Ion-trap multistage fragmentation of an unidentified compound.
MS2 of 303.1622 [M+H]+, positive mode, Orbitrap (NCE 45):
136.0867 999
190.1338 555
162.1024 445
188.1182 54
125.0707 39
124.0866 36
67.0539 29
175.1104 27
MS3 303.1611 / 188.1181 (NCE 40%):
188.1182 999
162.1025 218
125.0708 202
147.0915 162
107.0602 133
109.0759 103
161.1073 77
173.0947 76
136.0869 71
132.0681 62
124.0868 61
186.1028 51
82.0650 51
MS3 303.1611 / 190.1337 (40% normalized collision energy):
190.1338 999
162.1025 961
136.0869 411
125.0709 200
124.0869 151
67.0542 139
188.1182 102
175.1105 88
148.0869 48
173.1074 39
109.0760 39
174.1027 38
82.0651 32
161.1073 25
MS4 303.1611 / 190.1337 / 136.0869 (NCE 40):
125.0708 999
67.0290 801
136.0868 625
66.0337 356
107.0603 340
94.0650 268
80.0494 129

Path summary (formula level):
C16H20FN4O+, minus C5H6FNO gives C11H14N3+
C16H20FN4O+, minus C5H4FNO gives C11H16N3+, minus C4H6 gives C7H10N3+
State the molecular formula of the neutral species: C16H19FN4O. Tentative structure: Cc1cc(C)nc(N2CCC(COc3ccc(F)cn3)C2)n1.
